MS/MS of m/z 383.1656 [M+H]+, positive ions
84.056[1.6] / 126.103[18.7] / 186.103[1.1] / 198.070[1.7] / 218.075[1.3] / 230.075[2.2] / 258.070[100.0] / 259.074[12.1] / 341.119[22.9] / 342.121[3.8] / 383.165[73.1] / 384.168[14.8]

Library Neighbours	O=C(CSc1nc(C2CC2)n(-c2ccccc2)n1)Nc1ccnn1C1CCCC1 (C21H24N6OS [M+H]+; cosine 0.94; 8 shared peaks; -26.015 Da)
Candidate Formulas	C19H22N6OS (+1.9 ppm), C11H23F5N6OS (+2.4 ppm), C15H28Cl2F4N2 (+4.6 ppm), C13H24ClF5N4O (+6.4 ppm), C17H32Cl2N2OS (-7.6 ppm); 99 CHNOPSFCl formulas within 10 ppm
Formula	C19H22N6OS
Groups	amide; thioether; benzene ring; pyrazole
Smiles	CC(C)n1nccc1NC(=O)CSc1nc(C2CC2)n(-c2ccccc2)n1
Instrument	Bruker timsTOF Pro 2
Collision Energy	20 eV
Ccs	196.3
